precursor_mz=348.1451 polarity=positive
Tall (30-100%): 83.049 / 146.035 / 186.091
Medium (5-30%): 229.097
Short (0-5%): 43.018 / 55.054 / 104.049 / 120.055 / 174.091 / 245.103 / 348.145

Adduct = [M+H]+
Candidate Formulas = C19H17N5O2 (-1.2 ppm), C9H23FN5O6P (+2.4 ppm), C14H17F4N5O (+2.6 ppm), C12H22FN7S2 (+4.6 ppm), C15H26Cl2F3N (-4.7 ppm); 33 CHNOPSFCl formulas within 5 ppm
Formula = C19H17N5O2
Smiles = Cc1oc(-c2ccccc2)nc1CCNC(=O)c1cnn2ccncc12
Instrument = Orbitrap ID-X
Collision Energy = 30% (normalized)
